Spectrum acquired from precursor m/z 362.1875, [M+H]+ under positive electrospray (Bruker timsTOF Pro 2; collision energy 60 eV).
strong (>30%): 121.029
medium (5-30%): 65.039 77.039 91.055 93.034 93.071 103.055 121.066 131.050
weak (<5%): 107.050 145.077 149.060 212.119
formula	C22H23N3O2
smiles	c1ccc(OCC)c(C(=O)Nc2c(C)c(C3CC3)nn2-c2ccccc2)c1
